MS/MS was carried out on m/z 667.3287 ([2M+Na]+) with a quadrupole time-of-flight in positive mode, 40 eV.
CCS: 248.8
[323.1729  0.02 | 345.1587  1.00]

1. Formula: C17H23FN2O3
2. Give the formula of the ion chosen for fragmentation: C34H46F2N4NaO6+
3. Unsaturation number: 7
